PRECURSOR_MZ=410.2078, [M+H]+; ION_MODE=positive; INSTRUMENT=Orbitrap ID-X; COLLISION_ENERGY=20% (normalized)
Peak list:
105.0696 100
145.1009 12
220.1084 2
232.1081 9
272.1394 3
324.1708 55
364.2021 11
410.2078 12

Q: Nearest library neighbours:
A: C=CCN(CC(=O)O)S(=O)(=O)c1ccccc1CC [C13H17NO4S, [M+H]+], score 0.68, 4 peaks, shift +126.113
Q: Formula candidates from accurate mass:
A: C15H29ClFN7O3 (+0.2 ppm), C17H32ClF4NO3 (-0.4 ppm), C23H27N3O4 (+0.9 ppm), C19H31F3NO3P (+2.8 ppm); 45 CHNOPSFCl formulas within 5 ppm
Q: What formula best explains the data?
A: C23H27N3O4
Q: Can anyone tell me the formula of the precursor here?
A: C23H28N3O4+
Q: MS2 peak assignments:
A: 364.2021 C22H26N3O2+, 324.1708 C19H22N3O2+, 232.1081 C12H14N3O2+, 145.1009 C11H13+, 105.0696 C8H9+
Q: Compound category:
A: Benzene and substituted derivatives / Phenoxyacetic acid derivatives
Q: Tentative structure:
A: [nH]1c(CCCc2ccc(OC(C)(C)C(=O)O)cc2)nn(Cc2ccc(C)cc2)c1=O
